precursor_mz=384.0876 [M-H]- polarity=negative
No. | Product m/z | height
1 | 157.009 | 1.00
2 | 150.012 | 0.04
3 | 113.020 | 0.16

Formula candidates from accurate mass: C13H13F2N7O5 (+0.7 ppm), C18H15F4NO4 (+3.0 ppm), C11H18F2N5O6P (-3.6 ppm); 74 CHNOPSFCl formulas within 5 ppm. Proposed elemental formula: C18H15F4NO4. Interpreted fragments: 150.012 C8H3FO2-. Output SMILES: O=C(NCCOCCOC(=O)c1ccc(F)c(F)c1)c1ccc(F)c(F)c1. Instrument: Orbitrap ID-X. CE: NCE 20.
